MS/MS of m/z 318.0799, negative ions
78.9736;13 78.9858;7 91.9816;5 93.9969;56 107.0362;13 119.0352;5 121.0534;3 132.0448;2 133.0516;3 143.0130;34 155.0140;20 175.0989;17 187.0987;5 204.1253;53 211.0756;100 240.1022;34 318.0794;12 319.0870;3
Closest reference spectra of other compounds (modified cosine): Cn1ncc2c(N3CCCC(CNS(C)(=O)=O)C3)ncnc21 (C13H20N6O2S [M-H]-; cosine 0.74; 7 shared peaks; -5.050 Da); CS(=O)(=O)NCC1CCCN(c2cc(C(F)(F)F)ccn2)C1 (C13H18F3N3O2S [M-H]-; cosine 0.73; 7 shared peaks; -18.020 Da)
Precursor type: [M-H]-
Candidate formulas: C11H18ClN5O2S (+0.6 ppm), C11H17F4NO3S (+2.0 ppm), C9H20ClFN3O4P (+2.4 ppm), C10H22ClNO6S (+4.8 ppm), C9H17ClF3N5S (+8.3 ppm); 60 CHNOPSFCl formulas within 10 ppm
Formula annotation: C11H18ClN5O2S
Functional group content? sulfonamide; piperidine; pyrimidine; aryl chloride
Structure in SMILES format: CS(=O)(=O)NCC1CCCN(c2ncnc(N)c2Cl)C1
Instrument: Bruker timsTOF Pro 2
Collision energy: 40 eV
Collision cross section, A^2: 172.1
